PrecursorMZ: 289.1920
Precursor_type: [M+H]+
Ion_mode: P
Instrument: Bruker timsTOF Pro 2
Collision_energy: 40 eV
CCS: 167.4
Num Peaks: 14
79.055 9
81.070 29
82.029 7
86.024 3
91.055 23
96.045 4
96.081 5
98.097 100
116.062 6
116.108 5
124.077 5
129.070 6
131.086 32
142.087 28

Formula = C17H24N2O2
Fragments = 142.087 C7H12NO2+; 131.086 C10H11+; 129.070 C10H9+; 98.097 C6H12N+; 91.055 C7H7+; 82.029 C4H4NO+; 81.070 C6H9+; 79.055 C6H7+
Diagnostic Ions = 91.055 = benzyl/tropylium
Smiles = CC1CC(O)CN(C(=O)NCC2CC2c2ccccc2)C1
